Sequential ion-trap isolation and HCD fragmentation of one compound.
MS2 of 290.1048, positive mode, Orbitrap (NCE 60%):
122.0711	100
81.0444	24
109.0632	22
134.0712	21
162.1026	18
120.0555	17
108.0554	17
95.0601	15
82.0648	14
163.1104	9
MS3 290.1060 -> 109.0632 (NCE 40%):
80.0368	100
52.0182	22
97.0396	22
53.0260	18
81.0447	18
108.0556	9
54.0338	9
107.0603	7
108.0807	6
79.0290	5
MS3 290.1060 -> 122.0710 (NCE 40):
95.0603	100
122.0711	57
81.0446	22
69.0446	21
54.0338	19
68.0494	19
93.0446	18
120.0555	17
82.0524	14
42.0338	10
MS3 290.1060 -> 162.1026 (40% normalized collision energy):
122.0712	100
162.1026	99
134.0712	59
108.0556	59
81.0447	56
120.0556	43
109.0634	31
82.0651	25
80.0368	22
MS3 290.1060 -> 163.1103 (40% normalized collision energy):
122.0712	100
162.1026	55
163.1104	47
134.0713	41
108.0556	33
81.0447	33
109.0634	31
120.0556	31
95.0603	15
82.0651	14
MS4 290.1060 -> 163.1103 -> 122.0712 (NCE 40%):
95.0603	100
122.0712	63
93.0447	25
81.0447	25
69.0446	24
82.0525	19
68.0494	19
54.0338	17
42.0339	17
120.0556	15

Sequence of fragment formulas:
C15H17ClN3O+ -(C10H10ClO)-> C5H7N3+
C15H17ClN3O+ -(C9H9ClO)-> C6H8N3+
C15H17ClN3O+ -(C6H5ClO)-> C9H12N3+
C15H17ClN3O+ -(C6H4ClO)-> C9H13N3+ -(C3H5)-> C6H8N3+
{"adduct": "[M+H]+", "formula": "C15H16ClN3O", "smiles": "Clc1ccccc1OC1CCN(c2cnccn2)CC1"}
